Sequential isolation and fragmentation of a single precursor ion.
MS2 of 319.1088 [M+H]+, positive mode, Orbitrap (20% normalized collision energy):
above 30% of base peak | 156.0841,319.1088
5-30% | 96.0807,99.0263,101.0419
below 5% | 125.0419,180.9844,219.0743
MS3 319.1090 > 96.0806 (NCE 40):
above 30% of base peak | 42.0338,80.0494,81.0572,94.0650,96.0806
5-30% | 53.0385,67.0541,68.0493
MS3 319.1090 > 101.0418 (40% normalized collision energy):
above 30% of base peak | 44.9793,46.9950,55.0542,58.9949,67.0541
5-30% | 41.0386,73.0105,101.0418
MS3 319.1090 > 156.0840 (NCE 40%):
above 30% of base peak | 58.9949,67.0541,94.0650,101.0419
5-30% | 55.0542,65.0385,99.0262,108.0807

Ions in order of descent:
C14H18F3N2OS+ -(C8H8F3NOS)-> C6H10N+
C14H18F3N2OS+ -(C9H9F3N2O)-> C5H9S+
C14H18F3N2OS+ -(C6H4F3NO)-> C8H14NS+
Q: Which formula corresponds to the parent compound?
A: C14H17F3N2OS
Q: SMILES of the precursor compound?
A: FC(F)(F)c1cc(OC2CN(C3CCSCC3)C2)ccn1
